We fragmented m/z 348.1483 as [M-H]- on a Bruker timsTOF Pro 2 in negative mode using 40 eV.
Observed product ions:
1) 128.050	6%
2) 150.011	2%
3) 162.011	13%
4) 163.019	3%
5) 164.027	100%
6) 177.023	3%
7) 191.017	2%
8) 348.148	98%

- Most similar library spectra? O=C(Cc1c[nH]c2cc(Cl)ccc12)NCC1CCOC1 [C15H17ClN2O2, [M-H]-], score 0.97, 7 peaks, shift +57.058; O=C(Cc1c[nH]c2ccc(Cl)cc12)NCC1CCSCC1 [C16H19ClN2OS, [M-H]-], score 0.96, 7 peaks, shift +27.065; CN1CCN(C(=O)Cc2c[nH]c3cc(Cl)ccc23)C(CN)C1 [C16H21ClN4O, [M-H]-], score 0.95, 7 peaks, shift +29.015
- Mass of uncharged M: 349.1557
- What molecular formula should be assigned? C18H24ClN3O2
- What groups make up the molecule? amide; methoxy; secondary amine; benzene ring; indole; piperidine; aryl chloride
- Compound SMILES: COCC1(CNC(=O)Cc2c[nH]c3cc(Cl)ccc23)CCNCC1
